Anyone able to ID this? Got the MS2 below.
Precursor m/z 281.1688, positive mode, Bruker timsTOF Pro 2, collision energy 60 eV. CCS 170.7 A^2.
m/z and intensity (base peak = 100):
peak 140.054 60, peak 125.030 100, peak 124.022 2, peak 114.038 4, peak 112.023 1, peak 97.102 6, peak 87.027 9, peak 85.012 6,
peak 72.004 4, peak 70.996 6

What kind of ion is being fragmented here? [M+H]+. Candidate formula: C15H24N2OS. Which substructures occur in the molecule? amide; thiazole. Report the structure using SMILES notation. CCc1csc(C(C)NC(=O)C2CCC(C)CC2)n1. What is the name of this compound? (1r,4r)-N-[1-(4-ethyl-1,3-thiazol-2-yl)ethyl]-4-methylcyclohexane-1-carboxamide.
